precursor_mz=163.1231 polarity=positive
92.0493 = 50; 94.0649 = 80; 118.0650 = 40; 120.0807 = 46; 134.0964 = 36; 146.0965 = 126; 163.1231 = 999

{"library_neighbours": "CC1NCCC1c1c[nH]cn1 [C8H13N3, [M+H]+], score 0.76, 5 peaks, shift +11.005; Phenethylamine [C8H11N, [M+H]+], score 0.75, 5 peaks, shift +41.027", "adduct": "[M+H]+", "formula": "C10H14N2", "class": "Alkaloids and derivatives", "name": "3-(piperidin-2-yl)pyridine", "smiles": "c1cncc(C2CCCCN2)c1", "reported_from": "Nicotiana glauca, Anabasis aphylla, Nicotiana tabacum and 63 more", "instrument": "Orbitrap ID-X", "collision_energy": "20% (normalized)"}
